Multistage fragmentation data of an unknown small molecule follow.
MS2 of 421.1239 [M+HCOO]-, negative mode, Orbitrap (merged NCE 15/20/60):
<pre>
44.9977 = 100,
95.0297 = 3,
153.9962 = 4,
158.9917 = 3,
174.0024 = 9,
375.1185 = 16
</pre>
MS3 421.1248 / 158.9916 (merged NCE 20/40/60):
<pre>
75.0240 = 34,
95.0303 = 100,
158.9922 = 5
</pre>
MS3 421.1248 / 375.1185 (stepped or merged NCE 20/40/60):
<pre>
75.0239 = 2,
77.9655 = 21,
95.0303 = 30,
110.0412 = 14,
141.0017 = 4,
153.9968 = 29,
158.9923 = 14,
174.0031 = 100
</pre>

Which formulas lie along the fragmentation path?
C20H22FN2O5S-, minus CH2O2 gives C19H20FN2O3S-
FORMULA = C19H21FN2O3S
SMILES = O=C(NCc1ccccc1)C1CCN(S(=O)(=O)c2ccccc2F)CC1
